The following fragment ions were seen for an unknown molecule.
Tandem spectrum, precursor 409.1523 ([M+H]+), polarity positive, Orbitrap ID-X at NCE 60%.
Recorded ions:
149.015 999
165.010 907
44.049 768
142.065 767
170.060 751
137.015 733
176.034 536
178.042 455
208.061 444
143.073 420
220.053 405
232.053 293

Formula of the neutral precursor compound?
C20H25ClN2O5
Give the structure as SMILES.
CCOC(=O)C1=C(COCCN)NC(C)=C(C(=O)OC)C1c1ccccc1Cl
Name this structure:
Levamlodipine
